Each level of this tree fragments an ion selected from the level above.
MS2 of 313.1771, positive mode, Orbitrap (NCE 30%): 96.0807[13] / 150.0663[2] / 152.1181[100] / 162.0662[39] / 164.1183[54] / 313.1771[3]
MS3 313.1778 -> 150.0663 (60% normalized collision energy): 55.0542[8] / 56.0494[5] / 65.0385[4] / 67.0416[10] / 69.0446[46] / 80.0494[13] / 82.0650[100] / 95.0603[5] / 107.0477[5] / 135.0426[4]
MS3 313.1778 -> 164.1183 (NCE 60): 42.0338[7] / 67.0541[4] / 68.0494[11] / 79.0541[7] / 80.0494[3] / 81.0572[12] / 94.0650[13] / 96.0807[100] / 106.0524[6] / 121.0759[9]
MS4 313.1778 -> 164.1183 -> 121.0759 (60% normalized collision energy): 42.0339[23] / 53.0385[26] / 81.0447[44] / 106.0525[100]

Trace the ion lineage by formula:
C16H21N6O+ -(C9H13N3)-> C7H8N3O+
C16H21N6O+ -(C7H7N3O)-> C9H14N3+ -(C2H5N)-> C7H9N2+
{"adduct": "[M+H]+", "formula": "C16H20N6O", "smiles": "COc1ccc2[nH]c(CN3CCC(c4ncc[nH]4)CC3)nc2n1"}
